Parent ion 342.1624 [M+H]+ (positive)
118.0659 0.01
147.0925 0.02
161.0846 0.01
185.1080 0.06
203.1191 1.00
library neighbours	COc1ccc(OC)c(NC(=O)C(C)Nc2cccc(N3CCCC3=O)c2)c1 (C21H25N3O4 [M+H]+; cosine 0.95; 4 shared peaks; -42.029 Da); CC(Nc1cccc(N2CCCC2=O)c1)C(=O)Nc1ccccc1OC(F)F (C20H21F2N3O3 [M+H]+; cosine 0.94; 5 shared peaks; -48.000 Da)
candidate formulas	C11H19N9O4 (-2.6 ppm), C19H20FN3O2 (+3.4 ppm), C11H25ClFN7S (-3.9 ppm); 44 CHNOPSFCl formulas within 10 ppm
formula	C19H20FN3O2
smiles	CC(Nc1cccc(N2CCCC2=O)c1)C(=O)Nc1ccccc1F
instrument	Bruker timsTOF Pro 2
collision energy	40 eV
ccs	184.4
